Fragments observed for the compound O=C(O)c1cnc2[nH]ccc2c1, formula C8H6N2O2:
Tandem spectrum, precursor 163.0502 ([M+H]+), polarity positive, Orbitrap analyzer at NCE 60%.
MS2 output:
63.0226 10
65.0382 96
79.0413 6
80.0490 3
90.0334 20
91.0413 4
92.0491 93
108.0440 3
117.0443 59
118.0521 26
119.0600 100
135.0549 72
145.0392 3
163.0497 3
